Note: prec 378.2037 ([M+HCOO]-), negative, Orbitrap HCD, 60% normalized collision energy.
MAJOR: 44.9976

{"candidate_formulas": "C18H27N3O3 (+0.8 ppm), C13H28ClN7O (+3.3 ppm), C13H27F4N3O2 (+4.7 ppm), C17H32ClNO3 (-4.7 ppm); 9 CHNOPSFCl formulas within 5 ppm", "formula": "C18H27N3O3", "precursor_ion": "C19H28N3O5-", "smiles": "Cc1cc(OCC2CCCN(C(=O)NC3CCOCC3)C2)ccn1"}
